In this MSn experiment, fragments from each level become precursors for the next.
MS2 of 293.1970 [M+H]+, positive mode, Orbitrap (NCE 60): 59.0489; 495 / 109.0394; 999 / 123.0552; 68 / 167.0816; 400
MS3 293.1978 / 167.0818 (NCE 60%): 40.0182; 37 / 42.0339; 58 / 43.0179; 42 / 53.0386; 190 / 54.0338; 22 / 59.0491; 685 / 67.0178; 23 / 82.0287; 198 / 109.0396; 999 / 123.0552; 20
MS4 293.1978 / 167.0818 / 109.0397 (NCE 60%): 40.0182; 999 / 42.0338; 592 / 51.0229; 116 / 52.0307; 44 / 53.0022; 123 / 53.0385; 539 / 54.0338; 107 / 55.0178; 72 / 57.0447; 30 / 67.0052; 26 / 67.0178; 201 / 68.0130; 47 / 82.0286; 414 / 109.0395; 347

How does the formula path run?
C15H25N4O2+, minus C7H14N2 gives C8H11N2O2+, minus C3H6O gives C5H5N2O+
Formula	C15H24N4O2
Smiles	COCCn1ncc(C(=O)N2CC3CCCC3(N)C2)c1C
